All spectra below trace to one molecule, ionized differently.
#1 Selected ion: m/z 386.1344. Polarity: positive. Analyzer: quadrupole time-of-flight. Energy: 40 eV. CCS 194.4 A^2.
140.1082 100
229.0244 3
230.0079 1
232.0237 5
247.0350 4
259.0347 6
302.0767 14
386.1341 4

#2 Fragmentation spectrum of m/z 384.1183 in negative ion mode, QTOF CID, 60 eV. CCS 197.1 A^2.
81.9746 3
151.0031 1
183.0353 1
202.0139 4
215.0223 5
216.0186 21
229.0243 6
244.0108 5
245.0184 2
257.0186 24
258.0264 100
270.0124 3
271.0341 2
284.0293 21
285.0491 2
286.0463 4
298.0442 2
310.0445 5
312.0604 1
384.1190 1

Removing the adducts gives 385.1271 from 386.1344 as [M+H]+; 385.1256 from 384.1183 as [M-H]-.
Q: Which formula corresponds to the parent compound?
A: C20H20FN3O2S
Q: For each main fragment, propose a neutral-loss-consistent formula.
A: from the [M-H]- precursor, 286.0463 C14H9FN3OS-, 258.0264 C13H7FN2OS-, 257.0186 C13H6FN2OS-, 244.0108 C12H5FN2OS-, 229.0243 C12H6FN2S-
Q: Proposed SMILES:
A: O=c1[nH]c(CN2CCOC3CCCC32)nc2cc(-c3ccc(F)cc3)sc12
